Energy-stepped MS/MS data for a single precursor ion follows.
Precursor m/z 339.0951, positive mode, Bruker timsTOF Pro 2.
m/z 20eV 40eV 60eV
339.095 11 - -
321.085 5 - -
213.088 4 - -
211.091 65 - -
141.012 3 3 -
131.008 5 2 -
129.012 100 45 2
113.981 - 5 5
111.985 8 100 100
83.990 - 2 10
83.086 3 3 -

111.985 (C4H2NOS+) becomes the base peak at high energy, while 129.012 (C4H5N2OS+) holds that role at low energy.
Adduct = [M+H]+
Fragments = 211.091 C10H15N2OS+, 129.012 C4H5N2OS+, 111.985 C4H2NOS+, 83.990 C3H2NS+
Formula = C14H18N4O2S2
Name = N-(3-{[(1,3-thiazol-4-yl)formamido]methyl}pentan-3-yl)-1,3-thiazole-4-carboxamide
Smiles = CCC(CC)(CNC(=O)c1cscn1)NC(=O)c1cscn1
